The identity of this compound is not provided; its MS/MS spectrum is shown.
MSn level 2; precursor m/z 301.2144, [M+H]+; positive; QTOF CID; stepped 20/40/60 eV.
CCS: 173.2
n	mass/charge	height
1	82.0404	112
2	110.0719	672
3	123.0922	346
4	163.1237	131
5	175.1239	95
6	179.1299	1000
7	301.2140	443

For [M+H]+ the neutral molecule weighs 301.2144 - 1.0073 = 300.2071.
Even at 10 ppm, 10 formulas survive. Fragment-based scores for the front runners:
C13H25FN6O -0.9 ppm, 96%
C16H24N6 +2.9 ppm, 100%
C13H28N6S -8.3 ppm, 96%
Fragment-based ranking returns C16H24N6; error = +2.9 ppm, RDBE = 8.
Assigned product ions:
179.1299 C9H15N4+, loss of C7H10N2
163.1237 C10H15N2+, loss of C6H10N4
123.0922 C7H11N2+, loss of C9H14N4
110.0719 C5H8N3+, loss of C11H17N3
82.0404 C3H4N3+, loss of C13H21N3
Substructure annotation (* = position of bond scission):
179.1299 *C1CCCN1Cc1cn(CC)nn1
163.1237 *CCC(*)c1nc2c([nH]1)CCCC2
123.0922 *c1nc2c([nH]1)CCCC2
110.0719 *Cc1cn(CC)nn1
Hit: 2-{1-[(1-ethyl-1H-1,2,3-triazol-4-yl)methyl]pyrrolidin-2-yl}-4,5,6,7-tetrahydro-1H-1,3-benzodiazole, C16H24N6, CCn1cc(CN2CCCC2c2nc3c([nH]2)CCCC3)nn1
